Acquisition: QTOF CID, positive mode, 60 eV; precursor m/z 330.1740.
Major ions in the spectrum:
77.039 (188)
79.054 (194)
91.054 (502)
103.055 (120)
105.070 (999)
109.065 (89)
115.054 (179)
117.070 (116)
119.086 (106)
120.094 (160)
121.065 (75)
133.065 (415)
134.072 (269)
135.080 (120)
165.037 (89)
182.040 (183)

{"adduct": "[M+H]+", "formula": "C16H27NO4S", "fragments": "182.040 C9H10O2S+, 134.072 C9H10O+, 133.065 C9H9O+, 120.094 C9H12+, 115.054 C9H7+, 105.070 C8H9+, 91.054 C7H7+, 77.039 C6H5+", "groups": "alcohol, sulfonamide, benzene ring", "smiles": "CCC(CO)NS(=O)(=O)c1cc(C(C)C)c(C)cc1OCC", "name": "2-ethoxy-N-(1-hydroxybutan-2-yl)-4-methyl-5-(propan-2-yl)benzene-1-sulfonamide"}
